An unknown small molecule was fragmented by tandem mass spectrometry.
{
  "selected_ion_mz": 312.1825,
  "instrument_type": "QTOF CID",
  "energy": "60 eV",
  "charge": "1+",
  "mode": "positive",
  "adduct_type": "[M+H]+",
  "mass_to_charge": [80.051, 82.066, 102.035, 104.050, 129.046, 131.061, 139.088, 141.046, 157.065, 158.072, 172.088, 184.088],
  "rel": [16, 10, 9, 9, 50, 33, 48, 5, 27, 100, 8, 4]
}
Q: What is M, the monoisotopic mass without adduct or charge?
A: 311.1746
Q: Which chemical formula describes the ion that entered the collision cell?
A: C17H22N5O+
Q: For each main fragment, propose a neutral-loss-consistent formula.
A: 172.088 C10H10N3+; 158.072 C9H8N3+; 139.088 C7H11N2O+; 131.061 C8H7N2+; 129.046 C8H5N2+; 104.050 C7H6N+; 82.066 C5H8N+; 80.051 C5H6N+
Q: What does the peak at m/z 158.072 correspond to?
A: C9H8N3+
Q: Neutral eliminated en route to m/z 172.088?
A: C7H12N2O
Q: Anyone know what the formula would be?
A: C17H21N5O
Q: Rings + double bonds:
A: 10
Q: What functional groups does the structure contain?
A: aniline nitrogen; urea; benzene ring; piperidine; pyrimidine
Q: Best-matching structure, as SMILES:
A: CN1CCN(C2CCN(c3ncnc4ccccc34)CC2)C1=O
